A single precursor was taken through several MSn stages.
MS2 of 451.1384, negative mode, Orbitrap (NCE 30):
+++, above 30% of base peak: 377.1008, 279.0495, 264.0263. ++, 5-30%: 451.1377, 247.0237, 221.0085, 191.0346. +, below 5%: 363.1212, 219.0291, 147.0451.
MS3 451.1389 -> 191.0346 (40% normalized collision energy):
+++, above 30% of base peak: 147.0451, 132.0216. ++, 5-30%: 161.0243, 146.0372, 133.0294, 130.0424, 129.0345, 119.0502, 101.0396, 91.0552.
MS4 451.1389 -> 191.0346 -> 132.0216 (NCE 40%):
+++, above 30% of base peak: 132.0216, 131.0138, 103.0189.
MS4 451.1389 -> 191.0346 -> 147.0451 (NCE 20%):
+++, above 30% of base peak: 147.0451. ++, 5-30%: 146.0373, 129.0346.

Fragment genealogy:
C25H23O8- -(C15H16O4)-> C10H7O4- -(C2H3O2)-> C8H4O2-
C25H23O8- -(C15H16O4)-> C10H7O4- -(CO2)-> C9H7O2-
1. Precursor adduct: [M-H]-
2. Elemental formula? C25H24O8
3. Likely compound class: Benzopyrans / 1-benzopyrans
4. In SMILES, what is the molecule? c1cc2c(cc1CC1(C(=O)OC)OC(=O)C(OC)=C1c1ccc(O)c(O)c1)C=CC(C)(C)O2
